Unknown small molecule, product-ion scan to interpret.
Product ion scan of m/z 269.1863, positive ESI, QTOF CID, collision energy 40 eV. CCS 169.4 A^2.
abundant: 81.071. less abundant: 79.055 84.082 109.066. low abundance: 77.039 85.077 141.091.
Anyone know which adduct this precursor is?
[M+H]+
Composition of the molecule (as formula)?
C14H24N2O3
Resolved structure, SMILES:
COC(=O)C1CCC(C(=O)N2CC(N(C)C)C2)CC1
